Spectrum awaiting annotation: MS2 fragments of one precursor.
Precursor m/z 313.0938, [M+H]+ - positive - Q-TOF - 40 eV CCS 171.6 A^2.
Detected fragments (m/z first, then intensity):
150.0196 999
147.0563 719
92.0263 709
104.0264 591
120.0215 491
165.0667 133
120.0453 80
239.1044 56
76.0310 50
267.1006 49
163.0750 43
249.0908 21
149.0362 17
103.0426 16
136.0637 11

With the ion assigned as [M+H]+, the free molecule has mass 313.0938 - 1.0073 = 312.0865.
Entry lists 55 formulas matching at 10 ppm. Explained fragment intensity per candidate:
C12H13FN4O5 -1.5 ppm, 100%
C15H12N4O4 +2.1 ppm, 100%
C13H17N2O5P -3.2 ppm, 100%
Parsimony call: C15H12N4O4 (+2.1 ppm, RDBE 12) beats C12H13FN4O5, which covers the fragments equally but needs more heteroatom kinds.
Main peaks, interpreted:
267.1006 C15H13N3O2+, loss of a nitro radical (NO2)
239.1044 C14H13N3O+, loss of CNO3
150.0196 C7H4NO3+, loss of C8H9N3O
147.0563 C8H7N2O+, loss of C7H6N2O3
120.0453 C7H6NO+, loss of C8H7N3O3
76.0310 C6H4+, loss of C9H9N4O4
The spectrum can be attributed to N-{5,6-dimethylfuro[2,3-d]pyrimidin-4-yl}-4-nitrobenzamide, C15H12N4O4, Cc1oc2ncnc(NC(=O)c3ccc([N+](=O)[O-])cc3)c2c1C.
